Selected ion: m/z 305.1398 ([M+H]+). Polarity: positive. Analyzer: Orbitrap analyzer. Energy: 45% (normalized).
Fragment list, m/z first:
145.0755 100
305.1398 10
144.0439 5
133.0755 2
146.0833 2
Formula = C18H16N4O
Smiles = C(=O)(NCc1ccc2c(c1)ncn2C)c1ccc2cc[nH]c2c1
Name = N-[(1-METHYL-1H-1,3-BENZODIAZOL-5-YL)METHYL]-1H-INDOLE-6-CARBOXAMIDE
